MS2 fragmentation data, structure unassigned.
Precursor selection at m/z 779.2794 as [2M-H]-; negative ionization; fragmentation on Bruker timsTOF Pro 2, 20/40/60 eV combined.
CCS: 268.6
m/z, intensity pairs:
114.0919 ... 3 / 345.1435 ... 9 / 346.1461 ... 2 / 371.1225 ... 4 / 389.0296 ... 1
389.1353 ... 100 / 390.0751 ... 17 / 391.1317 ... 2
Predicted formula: C20H23FN2O3S
Compound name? 4-{[2-(4-fluorophenyl)-4,5,6,7-tetrahydro-1,3-benzothiazol-7-yl]carbamoyl}-3,3-dimethylbutanoic acid
SMILES: n1c(-c2ccc(F)cc2)sc2c1CCCC2NC(=O)CC(C)(C)CC(=O)O
